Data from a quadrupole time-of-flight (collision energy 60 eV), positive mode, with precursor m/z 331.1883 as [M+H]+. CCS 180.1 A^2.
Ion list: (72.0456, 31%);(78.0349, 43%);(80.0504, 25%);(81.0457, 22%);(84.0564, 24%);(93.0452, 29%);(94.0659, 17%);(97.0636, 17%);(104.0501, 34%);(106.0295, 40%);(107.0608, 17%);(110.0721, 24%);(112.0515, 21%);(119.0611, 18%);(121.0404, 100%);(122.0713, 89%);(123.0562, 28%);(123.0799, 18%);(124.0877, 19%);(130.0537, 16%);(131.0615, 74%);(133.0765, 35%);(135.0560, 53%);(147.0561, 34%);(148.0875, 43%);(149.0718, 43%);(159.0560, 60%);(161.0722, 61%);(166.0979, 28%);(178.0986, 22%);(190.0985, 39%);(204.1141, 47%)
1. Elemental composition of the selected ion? C16H23N6O2+
2. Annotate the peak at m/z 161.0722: C9H9N2O+
3. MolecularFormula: C16H22N6O2
4. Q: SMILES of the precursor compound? Cc1n[nH]c(C2CCC(CNc3ccc(C(=O)N(C)C)cn3)O2)n1
